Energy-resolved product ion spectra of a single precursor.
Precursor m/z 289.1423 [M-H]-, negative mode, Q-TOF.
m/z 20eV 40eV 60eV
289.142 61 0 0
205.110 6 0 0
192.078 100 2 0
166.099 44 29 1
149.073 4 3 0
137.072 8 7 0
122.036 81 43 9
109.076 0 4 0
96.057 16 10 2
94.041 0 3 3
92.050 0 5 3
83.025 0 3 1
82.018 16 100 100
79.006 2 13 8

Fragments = 192.078 C9H10N3O2-, 166.099 C8H12N3O-, 122.036 C5H4N3O-, 96.057 C4H6N3-, 79.006 C4HNO-
Formula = C13H18N6O2
Smiles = Cn1nncc1CC(=O)NC1CCCC1Oc1cn[nH]c1
